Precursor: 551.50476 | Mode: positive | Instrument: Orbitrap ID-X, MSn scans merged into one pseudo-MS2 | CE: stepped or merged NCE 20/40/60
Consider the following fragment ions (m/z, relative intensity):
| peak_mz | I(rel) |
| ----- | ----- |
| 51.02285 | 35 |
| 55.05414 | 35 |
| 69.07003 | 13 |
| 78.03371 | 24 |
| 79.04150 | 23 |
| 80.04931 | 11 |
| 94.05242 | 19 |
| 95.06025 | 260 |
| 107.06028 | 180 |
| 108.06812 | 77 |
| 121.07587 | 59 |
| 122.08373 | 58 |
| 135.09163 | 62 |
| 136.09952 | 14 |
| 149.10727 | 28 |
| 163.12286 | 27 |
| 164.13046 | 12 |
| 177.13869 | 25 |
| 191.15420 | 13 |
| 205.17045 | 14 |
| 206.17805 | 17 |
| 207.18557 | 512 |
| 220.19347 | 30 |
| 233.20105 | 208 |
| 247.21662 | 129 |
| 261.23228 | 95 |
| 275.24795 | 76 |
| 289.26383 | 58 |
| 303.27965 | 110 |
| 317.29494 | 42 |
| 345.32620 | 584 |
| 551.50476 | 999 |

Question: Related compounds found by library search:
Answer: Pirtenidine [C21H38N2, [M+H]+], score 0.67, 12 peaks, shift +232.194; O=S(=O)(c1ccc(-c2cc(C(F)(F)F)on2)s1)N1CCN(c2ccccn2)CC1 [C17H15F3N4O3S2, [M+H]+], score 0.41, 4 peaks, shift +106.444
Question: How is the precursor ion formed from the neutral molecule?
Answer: [M+H]+
Question: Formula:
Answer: C36H62N4
Question: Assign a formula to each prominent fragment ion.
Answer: 345.32620 C23H41N2+, 303.27965 C20H35N2+, 261.23228 C17H29N2+, 247.21662 C16H27N2+, 233.20105 C15H25N2+, 207.18557 C13H23N2+, 107.06028 C6H7N2+, 95.06025 C5H7N2+
Question: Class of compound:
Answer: Hydropyridines
Question: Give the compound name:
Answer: Octenidine
Question: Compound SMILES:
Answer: CCCCCCCCN=c1ccn(CCCCCCCCCCn2ccc(=NCCCCCCCC)cc2)cc1
